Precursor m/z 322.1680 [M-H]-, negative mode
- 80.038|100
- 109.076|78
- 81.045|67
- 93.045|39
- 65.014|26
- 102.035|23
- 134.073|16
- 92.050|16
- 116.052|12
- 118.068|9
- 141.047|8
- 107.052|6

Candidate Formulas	C18H21N5O (+2.1 ppm), C17H26ClN3O (-3.6 ppm), C10H25N7O3S (+4.1 ppm); 22 CHNOPSFCl formulas within 10 ppm
Formula	C18H21N5O
Fragments	109.076 C6H9N2-, 93.045 C5H5N2-, 81.045 C4H5N2-, 80.038 C4H4N2-, 65.014 C3HN2-
Smiles	CCCc1cc(C(=O)Nc2c(C)nn(-c3ccccc3)c2C)[nH]n1
Instrument	Bruker timsTOF Pro 2
Collision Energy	60 eV
Ccs	192.3
